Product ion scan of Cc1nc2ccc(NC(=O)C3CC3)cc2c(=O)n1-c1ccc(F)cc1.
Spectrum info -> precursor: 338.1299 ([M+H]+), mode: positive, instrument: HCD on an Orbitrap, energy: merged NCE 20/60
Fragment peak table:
Strong (>30%)	136.0553,338.1298 [C19H17FN3O2+]
Medium (5-30%)	270.1039 [C15H13FN3O+],271.0880,296.0834 [C16H11FN3O2+]
Weak (<5%)	123.0348,269.0961
